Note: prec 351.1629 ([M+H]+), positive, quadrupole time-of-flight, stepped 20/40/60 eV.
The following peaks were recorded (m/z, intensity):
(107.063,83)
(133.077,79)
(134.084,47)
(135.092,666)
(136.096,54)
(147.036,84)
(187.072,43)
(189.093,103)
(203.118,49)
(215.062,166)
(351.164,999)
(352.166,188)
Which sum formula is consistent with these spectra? C20H19FN4O. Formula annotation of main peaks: 215.062 C12H8FN2O+, 203.118 C12H15N2O+, 147.036 C8H4FN2+, 135.092 C8H11N2+, 133.077 C8H9N2+. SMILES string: N#Cc1ccc(N2CCC(C(=O)N3CCCc4ncccc43)C2)c(F)c1.
